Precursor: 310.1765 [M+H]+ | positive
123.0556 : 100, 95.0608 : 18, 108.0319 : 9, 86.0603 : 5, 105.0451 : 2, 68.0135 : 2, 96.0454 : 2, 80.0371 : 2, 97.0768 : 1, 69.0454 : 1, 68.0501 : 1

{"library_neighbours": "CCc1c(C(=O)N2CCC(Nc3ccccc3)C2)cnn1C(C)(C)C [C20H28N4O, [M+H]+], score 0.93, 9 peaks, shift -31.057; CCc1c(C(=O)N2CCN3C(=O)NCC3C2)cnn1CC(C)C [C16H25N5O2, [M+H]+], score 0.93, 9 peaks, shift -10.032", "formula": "C15H23N3O4", "fragments": "123.0556 C6H7N2O+, 95.0608 C5H7N2+, 86.0603 C4H8NO+", "smiles": "CCc1c(C(=O)N2CCOC(C(=O)O)C2)cnn1C(C)(C)C", "name": "4-(1-tert-butyl-5-ethyl-1H-pyrazole-4-carbonyl)morpholine-2-carboxylic acid", "instrument": "Bruker timsTOF Pro 2", "collision_energy": "60 eV", "ccs": "172.1"}
